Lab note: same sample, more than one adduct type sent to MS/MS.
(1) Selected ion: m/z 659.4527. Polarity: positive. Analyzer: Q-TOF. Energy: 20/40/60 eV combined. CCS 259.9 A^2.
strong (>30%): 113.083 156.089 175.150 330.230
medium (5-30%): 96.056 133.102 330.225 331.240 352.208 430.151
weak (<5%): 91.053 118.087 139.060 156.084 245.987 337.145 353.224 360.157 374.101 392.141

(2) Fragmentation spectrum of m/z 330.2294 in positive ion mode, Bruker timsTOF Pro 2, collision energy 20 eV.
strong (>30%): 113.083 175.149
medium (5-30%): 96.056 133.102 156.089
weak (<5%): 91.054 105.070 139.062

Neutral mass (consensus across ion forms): 329.2227 from 659.4527 as [2M+H]+; 329.2221 from 330.2294 as [M+H]+
{"formula": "C18H27N5O", "fragments": "from the [M+H]+ precursor, 175.149 C13H19+, 156.089 C5H10N5O+, 133.102 C10H13+, 113.083 C4H9N4+, 96.056 C4H6N3+", "smiles": "CC(C)c1ccc(C(NC(=O)NCc2ncn(C)n2)C(C)C)cc1"}
